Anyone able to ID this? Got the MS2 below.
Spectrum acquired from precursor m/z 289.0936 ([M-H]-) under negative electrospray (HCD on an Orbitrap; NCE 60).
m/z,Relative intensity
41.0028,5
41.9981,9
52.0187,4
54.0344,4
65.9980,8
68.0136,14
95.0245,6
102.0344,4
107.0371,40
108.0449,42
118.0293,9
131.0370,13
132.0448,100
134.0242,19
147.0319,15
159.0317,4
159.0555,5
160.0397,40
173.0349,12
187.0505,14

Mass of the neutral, [M-H]- basis: 289.0936 + 1.0073 = 290.1009 Da
17 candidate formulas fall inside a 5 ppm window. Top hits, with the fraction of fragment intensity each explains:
C8H15ClN8O2 +0.8 ppm, 80%
C11H16F2N4OS -1.4 ppm, 72%
C13H14N4O4 -2.2 ppm, 100%
C12H17F2N2O2P +4.5 ppm, 93%
Looks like C13H14N4O4 is the answer: fragments fit, -2.2 ppm, RDBE 9.
Assign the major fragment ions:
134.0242 C7H4NO2-, loss of C6H9N3O2
132.0448 C8H6NO-, loss of C5H7N3O3
118.0293 C7H4NO-, loss of C6H9N3O3
108.0449 C6H6NO-, loss of C7H7N3O3
102.0344 C7H4N-, loss of C6H9N3O4
95.0245 C4H3N2O-, loss of C9H10N2O3
41.9981 CNO-, loss of C12H13N3O3; cyanate
41.0028 C2HO-, loss of C11H12N4O3
Parts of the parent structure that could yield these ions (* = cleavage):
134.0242 *Oc1ccccc1NC(*)=O
118.0293 *C(=O)Nc1ccccc1*
108.0449 *Nc1ccccc1O*
Result: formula C13H14N4O4, SMILES CCOc1ccccc1NC(=O)c1cn(CC(=O)O)nn1
